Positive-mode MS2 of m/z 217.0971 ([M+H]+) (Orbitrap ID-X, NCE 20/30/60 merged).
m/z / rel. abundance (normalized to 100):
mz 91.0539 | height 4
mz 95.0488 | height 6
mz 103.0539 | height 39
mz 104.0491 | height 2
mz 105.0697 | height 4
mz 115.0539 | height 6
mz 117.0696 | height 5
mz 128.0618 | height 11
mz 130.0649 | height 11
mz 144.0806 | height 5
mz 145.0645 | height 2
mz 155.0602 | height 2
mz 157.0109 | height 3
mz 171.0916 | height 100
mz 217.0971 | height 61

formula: C12H12N2O2
smiles: Cc1nn(CC(=O)O)cc1-c1ccccc1
name: 2-(3-methyl-4-phenyl-1H-pyrazol-1-yl)acetic acid
